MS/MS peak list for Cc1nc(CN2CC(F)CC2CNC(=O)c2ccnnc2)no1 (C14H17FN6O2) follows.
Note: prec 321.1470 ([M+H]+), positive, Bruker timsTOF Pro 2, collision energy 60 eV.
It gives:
(80.0374 16)
(80.0507 46)
(81.0457 12)
(93.0585 13)
(94.0660 100)
(95.0610 22)
(100.0564 16)
(107.0248 31)
(114.0722 56)
(122.0721 26)
(129.0825 9)
(136.0514 9)
CCS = 174.2
